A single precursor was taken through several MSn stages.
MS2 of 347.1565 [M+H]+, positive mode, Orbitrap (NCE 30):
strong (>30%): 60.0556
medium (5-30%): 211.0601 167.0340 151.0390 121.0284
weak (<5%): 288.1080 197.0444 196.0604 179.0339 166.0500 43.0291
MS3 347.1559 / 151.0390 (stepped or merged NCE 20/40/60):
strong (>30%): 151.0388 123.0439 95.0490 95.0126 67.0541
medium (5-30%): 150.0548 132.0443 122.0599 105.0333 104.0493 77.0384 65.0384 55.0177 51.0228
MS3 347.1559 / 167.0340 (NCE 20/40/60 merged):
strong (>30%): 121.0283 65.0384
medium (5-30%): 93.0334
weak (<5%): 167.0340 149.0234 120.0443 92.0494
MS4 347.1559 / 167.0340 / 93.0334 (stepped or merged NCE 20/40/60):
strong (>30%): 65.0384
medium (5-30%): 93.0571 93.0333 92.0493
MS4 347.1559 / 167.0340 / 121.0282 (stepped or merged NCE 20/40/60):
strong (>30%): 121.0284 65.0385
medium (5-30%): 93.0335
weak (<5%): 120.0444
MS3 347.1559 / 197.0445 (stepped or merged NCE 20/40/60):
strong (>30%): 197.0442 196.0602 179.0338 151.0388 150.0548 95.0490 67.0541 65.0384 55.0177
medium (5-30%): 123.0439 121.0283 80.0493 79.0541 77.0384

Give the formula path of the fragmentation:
C13H23N4O7+, minus C5H16N4O4 gives C8H7O3+
C13H23N4O7+, minus C5H16N4O3 gives C8H7O4+, minus C2H2O3 gives C6H5O+
C13H23N4O7+, minus C5H16N4O3 gives C8H7O4+, minus CH2O2 gives C7H5O2+
C13H23N4O7+, minus C4H14N4O2 gives C9H9O5+
1. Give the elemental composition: C13H22N4O7
2. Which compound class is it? Organic acids and derivatives > Carboxylic acids and derivatives > Carboxylic acid derivatives
3. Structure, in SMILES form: COC(C(O)CO)C1OC(C(=O)O)=CC(N=C(N)N)C1NC(C)=O
4. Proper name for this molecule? Laninamivir
